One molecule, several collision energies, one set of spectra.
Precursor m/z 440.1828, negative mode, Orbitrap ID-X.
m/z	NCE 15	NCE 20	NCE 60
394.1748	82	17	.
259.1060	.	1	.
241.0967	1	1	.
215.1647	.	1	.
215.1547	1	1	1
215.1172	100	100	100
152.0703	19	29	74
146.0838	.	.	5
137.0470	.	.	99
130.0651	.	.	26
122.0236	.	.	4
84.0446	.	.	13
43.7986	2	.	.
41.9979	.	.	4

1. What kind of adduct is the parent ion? [M+HCOO]-
2. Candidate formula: C22H25N3O4
3. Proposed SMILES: COc1cc(NC(=O)Nc2ccc3c(c2)CCCN3C(=O)C2CC2)cc(OC)c1
